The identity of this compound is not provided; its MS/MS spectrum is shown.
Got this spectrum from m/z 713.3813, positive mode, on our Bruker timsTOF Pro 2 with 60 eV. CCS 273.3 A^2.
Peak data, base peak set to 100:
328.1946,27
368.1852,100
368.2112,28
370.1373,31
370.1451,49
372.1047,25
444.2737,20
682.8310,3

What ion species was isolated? [2M+Na]+. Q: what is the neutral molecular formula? C17H31NO4S. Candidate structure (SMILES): CCCCC1CCC(C(=O)NCC2(O)CCS(=O)(=O)CC2)CC1.
